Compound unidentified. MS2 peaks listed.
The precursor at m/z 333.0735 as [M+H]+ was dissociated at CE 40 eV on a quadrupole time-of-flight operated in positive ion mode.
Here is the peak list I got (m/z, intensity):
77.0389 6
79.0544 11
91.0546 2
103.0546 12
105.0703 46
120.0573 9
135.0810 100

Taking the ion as [M+H]+, the neutral mass is 333.0735 - 1.0073 = 332.0662 Da.
Formula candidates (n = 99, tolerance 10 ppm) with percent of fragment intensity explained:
C14H17ClO7 -0.2 ppm, 100%
C13H17O8P +0.4 ppm, 100%
C16H16N2O2S2 +2.7 ppm, 100%
Fragment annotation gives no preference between C16H16N2O2S2 and C14H17ClO7; C16H16N2O2S2 is the formula (+2.7 ppm, RDBE 10).
Major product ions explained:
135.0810 C9H11O+, loss of C7H6N2OS2
120.0573 C8H8O+, loss of C8H9N2OS2
105.0703 C8H9+, loss of C8H8N2O2S2
103.0546 C8H7+, loss of C8H10N2O2S2
79.0544 C6H7+, loss of C10H10N2O2S2
Bond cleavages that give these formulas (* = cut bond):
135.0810 *CCc1ccc(OC)cc1
120.0573 *Cc1ccc(OC)cc1
105.0703 *CCc1ccc(*)cc1
103.0546 *CCc1ccc(*)cc1
Structure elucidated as COc1ccc(CCSc2nc3ccsc3c(=O)n2C)cc1; its formula is C16H16N2O2S2.
